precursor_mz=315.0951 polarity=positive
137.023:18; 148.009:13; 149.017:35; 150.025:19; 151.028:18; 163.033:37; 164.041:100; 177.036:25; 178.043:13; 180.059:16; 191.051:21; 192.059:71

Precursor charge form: [M+H]+
Top-ranked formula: C12H18N4O2S2
Tentative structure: CCc1cc2c(NCCNS(=O)(=O)CC)ncnc2s1
Best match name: N-[2-({6-ethylthieno[2,3-d]pyrimidin-4-yl}amino)ethyl]ethane-1-sulfonamide
Which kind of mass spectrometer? Bruker timsTOF Pro 2
Collision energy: 60 eV
CCS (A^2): 169.6
